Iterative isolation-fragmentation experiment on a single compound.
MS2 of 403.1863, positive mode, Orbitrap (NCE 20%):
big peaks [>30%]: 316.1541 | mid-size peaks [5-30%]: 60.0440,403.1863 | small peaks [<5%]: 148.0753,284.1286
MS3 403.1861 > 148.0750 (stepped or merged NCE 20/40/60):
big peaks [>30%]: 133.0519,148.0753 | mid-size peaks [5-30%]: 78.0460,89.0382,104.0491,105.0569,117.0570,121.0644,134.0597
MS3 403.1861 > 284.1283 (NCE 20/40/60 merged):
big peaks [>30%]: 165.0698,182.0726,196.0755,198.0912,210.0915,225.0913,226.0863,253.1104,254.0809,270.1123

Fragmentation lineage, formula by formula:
C21H27N2O6+ -(C12H17NO5)-> C9H10NO+
C21H27N2O6+ -(C4H9NO3)-> C17H18NO3+
What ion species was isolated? [M+H]+
Assigned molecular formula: C21H26N2O6
Structural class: Stilbenes
Exam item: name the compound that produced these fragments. Ombrabulin
Connectivity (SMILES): COc1ccc(C=Cc2cc(OC)c(OC)c(OC)c2)cc1NC(=O)C(N)CO
